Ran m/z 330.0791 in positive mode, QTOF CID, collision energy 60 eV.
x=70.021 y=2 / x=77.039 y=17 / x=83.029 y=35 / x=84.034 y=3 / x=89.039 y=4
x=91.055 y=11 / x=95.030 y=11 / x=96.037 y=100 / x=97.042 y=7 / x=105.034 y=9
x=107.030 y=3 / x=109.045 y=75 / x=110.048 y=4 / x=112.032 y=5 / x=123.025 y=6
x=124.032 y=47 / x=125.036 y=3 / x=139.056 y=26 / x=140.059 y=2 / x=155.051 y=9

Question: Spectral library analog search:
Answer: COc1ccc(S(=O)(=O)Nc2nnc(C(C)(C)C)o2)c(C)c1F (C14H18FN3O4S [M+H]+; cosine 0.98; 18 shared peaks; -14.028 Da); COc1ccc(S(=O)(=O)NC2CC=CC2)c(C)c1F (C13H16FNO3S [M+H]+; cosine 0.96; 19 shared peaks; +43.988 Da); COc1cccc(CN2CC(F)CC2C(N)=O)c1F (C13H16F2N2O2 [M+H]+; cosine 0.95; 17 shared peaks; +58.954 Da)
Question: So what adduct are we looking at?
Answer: [M+H]+
Question: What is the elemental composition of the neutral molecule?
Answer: C12H15F4NO3S
Question: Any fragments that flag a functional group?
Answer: 109.045 = fluorobenzyl; 77.039 = phenyl
Question: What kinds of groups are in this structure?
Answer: methoxy; sulfonamide; benzene ring; trifluoromethyl; aryl fluoride
Question: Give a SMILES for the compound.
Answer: COc1ccc(S(=O)(=O)N(C)CCC(F)(F)F)c(C)c1F
